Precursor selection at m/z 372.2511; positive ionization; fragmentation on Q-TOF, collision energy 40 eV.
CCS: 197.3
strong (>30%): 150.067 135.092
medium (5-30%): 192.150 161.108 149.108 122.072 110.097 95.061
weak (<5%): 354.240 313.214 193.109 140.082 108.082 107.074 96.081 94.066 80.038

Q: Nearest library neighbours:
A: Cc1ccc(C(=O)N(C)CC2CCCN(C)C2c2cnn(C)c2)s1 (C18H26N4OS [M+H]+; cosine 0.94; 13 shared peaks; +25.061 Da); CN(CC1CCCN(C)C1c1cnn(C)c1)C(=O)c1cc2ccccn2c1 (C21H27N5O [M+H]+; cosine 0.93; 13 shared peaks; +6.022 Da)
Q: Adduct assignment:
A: [M+H]+
Q: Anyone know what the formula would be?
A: C19H29N7O
Q: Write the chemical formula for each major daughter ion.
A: 192.150 C11H18N3+; 150.067 C7H8N3O+; 135.092 C8H11N2+; 122.072 C6H8N3+; 95.061 C5H7N2+
Q: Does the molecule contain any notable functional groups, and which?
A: amide, tertiary amine, piperidine, pyrazole
Q: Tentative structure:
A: CN(CC1CCCN(C)C1c1cnn(C)c1)C(=O)c1cnc(N(C)C)cn1
